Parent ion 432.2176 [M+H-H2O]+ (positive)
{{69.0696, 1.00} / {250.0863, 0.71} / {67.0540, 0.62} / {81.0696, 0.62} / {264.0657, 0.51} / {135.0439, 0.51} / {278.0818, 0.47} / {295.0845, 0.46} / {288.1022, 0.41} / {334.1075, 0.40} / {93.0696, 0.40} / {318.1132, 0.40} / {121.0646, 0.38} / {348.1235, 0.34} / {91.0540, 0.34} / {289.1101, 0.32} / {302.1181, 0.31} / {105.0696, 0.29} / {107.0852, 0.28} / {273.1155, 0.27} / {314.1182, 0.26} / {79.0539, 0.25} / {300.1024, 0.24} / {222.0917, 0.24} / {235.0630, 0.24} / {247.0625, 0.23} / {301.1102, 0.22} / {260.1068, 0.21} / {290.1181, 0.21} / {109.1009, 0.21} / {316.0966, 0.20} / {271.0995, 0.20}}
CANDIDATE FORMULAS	C23H27F4N5 (+1.4 ppm), C27H31NO5 (+1.5 ppm), C17H29F6N5O2 (-3.7 ppm), C20H34ClF2N5S (+3.9 ppm); 64 CHNOPSFCl formulas within 5 ppm
FORMULA	C27H31NO5
FRAGMENTS	264.0657 C16H10NO3+; 250.0863 C16H12NO2+; 81.0696 C6H9+; 69.0696 C5H9+; 67.0540 C5H7+
SMILES	COc1ccc(C2(O)c3c(ccc4c3OC(C)(CCC=C(C)C)C=C4)NC(=O)C2OC)cc1
INSTRUMENT	Orbitrap ID-X
COLLISION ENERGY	60% (normalized)
